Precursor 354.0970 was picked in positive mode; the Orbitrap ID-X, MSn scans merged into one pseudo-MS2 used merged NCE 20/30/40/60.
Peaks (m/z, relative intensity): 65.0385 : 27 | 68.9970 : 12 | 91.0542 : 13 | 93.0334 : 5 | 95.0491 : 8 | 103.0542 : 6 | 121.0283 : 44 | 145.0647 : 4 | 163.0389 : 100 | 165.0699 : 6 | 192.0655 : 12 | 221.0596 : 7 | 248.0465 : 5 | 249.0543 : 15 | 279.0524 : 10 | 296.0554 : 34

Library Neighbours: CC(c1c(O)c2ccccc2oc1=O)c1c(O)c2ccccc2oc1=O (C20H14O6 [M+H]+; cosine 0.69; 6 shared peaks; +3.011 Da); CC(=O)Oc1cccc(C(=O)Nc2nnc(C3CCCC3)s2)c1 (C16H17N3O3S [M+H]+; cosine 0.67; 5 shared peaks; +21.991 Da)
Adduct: [M+H]+
Candidate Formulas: C19H15NO6 (-0.6 ppm), C9H21F2N3O5S2 (+1.9 ppm), C13H16N5O5P (+2.3 ppm), C13H24NO4PS2 (+3.6 ppm), C20H11N5O2 (-4.4 ppm); 48 CHNOPSFCl formulas within 5 ppm
Formula: C19H15NO6
Precursor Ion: C19H16NO6+
Smiles: CC(=O)CC(c1ccc([N+](=O)[O-])cc1)c1c(O)c2ccccc2oc1=O
Name: Acenocoumarol
